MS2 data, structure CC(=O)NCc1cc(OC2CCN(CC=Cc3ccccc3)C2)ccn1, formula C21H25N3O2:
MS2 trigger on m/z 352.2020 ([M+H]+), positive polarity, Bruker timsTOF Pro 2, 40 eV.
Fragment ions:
117.0707 = 100 = C9H9+ / 115.0549 = 26 = C9H7+ / 91.0553 = 9 = C7H7+
CCS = 185.6
